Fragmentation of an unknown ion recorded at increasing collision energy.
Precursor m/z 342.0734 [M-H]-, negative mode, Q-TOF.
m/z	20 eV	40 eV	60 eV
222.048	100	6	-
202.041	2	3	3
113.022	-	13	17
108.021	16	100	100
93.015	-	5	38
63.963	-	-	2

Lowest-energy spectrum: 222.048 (C10H6F2N3O-) on top. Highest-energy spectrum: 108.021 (C4H2N3O-) on top.
Major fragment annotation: 222.048 C10H6F2N3O-, 113.022 C6H3F2-, 108.021 C4H2N3O-, 93.015 C6H2F-
What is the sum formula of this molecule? C14H15F2N3O3S
Proposed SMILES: CCS(=O)(=O)CCn1ccc(NC(=O)c2cc(F)ccc2F)n1
Proposed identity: N-{1-[2-(ethanesulfonyl)ethyl]-1H-pyrazol-3-yl}-2,5-difluorobenzamide
